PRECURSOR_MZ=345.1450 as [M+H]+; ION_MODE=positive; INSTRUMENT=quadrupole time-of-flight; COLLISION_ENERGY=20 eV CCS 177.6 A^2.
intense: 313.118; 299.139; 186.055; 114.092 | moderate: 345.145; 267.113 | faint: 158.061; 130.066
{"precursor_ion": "C18H21N2O5+", "formula": "C18H20N2O5", "rdbe": "10", "groups": "carboxylic acid, amide, methoxy, benzene ring, pyrrolidine", "smiles": "COCC1(C(=O)O)CCCN1C(=O)c1ncoc1-c1ccc(C)cc1"}
